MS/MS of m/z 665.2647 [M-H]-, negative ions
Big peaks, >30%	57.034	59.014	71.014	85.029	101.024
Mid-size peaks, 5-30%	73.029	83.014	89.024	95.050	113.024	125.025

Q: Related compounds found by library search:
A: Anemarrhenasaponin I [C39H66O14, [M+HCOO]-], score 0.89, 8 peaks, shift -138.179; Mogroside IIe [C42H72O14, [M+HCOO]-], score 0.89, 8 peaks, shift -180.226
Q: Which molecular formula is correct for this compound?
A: C29H46O17
Q: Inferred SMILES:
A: C=CC(C)(CCC=C(C)C(=O)OC)OC1OC(COC(=O)CC(C)(O)CC(=O)O)C(OC2OC(CO)C(O)C(O)C2O)C(O)C1O
Q: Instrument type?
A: Orbitrap ID-X
Q: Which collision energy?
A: NCE 60
